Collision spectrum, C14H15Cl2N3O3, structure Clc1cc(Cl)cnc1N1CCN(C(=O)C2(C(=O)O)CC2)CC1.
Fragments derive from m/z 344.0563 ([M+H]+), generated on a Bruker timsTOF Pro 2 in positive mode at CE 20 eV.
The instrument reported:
msms <- data.frame(mass = c(344.0571, 308.0366, 232.0415, 113.0241, 189.0008, 138.0557, 300.0689, 165.0792, 326.0521, 156.0656),
  abundance = c(100, 70, 39, 20, 16, 8, 7, 6, 6, 5),
  annotation = c("C14H16Cl2N3O3+", "C14H12Cl2N3O+", "C9H12Cl2N3+", "C5H5O3+", "C7H7Cl2N2+", "C7H8NO2+", "C13H16Cl2N3O+", NA, NA, "C7H10NO3+"))
Ion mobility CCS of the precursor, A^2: 170.2
